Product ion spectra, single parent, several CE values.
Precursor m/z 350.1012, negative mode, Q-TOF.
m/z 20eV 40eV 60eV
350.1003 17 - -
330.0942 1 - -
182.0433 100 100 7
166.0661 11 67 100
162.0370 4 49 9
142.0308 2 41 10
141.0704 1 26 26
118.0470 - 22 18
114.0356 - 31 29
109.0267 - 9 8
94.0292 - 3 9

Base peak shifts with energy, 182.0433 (C6H7F3NO2-) first, then 166.0661 (C12H8N-) at the top of the ramp.
Note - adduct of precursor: [M-H]-. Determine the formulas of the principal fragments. 182.0433 C6H7F3NO2-; 166.0661 C12H8N-; 162.0370 C6H6F2NO2-; 142.0308 C6H5FNO2-; 141.0704 C11H9-; 118.0470 C5H6F2N-. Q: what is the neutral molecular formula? C18H16F3NO3. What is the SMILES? O=C(O)C1CN(C(=O)Cc2ccc3ccccc3c2)CC1C(F)(F)F.
